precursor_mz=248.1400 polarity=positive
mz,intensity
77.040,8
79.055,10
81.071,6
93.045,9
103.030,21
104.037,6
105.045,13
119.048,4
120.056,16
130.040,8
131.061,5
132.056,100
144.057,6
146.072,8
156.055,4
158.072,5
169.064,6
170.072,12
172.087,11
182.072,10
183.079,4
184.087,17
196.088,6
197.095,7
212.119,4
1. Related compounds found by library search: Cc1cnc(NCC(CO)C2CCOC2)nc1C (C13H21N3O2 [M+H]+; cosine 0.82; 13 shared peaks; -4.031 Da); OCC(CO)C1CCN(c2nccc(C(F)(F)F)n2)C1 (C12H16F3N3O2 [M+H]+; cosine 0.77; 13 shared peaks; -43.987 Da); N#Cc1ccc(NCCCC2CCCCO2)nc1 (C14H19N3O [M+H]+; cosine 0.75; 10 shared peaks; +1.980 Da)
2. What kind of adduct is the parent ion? [M+H]+
3. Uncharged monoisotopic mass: 247.1321
4. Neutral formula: C13H17N3O2
5. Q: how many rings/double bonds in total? 7
6. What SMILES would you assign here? c1(NCC(CO)C2CCOC2)ccc(C#N)nc1
7. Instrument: Bruker timsTOF Pro 2
8. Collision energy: 40 eV
9. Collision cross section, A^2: 160.3
